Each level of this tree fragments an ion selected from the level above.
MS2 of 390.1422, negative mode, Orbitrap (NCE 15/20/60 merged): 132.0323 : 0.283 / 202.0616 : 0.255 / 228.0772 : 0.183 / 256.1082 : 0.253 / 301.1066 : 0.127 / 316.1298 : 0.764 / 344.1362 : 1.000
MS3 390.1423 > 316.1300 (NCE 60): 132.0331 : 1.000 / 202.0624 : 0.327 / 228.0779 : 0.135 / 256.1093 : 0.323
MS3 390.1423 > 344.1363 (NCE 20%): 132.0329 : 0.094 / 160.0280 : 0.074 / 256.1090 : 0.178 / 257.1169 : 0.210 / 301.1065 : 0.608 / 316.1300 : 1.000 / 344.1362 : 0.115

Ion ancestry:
C17H20N5O6- -(CH2O2)-> C16H18N5O4-
Question: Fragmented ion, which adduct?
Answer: [M+HCOO]-
Question: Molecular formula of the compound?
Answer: C16H19N5O4
Question: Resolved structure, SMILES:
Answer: COc1ccc(C(=O)NC2CCC(C(=O)O)CC2)cc1-n1cnnn1
